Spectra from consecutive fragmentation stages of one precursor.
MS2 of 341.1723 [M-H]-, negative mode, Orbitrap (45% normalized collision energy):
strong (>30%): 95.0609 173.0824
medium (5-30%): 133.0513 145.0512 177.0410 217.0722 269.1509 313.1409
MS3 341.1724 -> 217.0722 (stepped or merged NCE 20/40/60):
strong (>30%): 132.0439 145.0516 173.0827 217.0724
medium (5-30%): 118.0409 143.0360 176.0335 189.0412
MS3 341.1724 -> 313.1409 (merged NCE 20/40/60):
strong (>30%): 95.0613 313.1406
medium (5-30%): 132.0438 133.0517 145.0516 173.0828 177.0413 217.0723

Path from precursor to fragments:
C17H21N6O2- -(C7H12N2)-> C10H9N4O2-
C17H21N6O2- -(C2H4)-> C15H17N6O2-
1. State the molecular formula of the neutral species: C17H22N6O2
2. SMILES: CCn1c(NCCCn2nc(C)cc2C)nc2cc(C(=O)O)cnc21
